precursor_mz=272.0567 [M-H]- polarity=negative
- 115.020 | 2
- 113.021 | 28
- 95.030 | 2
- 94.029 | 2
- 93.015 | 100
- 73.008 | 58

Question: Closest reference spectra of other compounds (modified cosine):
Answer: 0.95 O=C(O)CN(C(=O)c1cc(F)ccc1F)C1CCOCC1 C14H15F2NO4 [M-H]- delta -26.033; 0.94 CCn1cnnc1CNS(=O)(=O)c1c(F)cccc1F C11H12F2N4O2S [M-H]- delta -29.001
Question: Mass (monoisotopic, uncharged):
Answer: 273.0635
Question: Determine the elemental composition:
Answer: C12H13F2NO2S
Question: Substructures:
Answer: amide, alcohol, thioether, benzene ring, aryl fluoride
Question: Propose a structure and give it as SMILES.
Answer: O=C(NCC1(O)CCSC1)c1cccc(F)c1F
Question: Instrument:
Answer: Bruker timsTOF Pro 2
Question: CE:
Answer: 60 eV
Question: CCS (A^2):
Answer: 157.3
